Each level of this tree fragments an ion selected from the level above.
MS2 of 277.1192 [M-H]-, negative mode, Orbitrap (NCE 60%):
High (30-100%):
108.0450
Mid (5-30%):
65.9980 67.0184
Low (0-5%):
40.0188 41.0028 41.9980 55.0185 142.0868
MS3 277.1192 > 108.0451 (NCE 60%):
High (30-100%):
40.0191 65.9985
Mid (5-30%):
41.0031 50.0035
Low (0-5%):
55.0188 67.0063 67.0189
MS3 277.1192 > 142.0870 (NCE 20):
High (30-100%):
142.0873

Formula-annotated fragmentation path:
C14H17N2O4- -(C8H11NO3)-> C6H6NO-
C14H17N2O4- -(C7H5NO2)-> C7H12NO2-
- State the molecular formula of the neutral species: C14H18N2O4
- Give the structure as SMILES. O=C(O)CC1CCN(C(=O)c2cc(C3CC3)on2)CC1
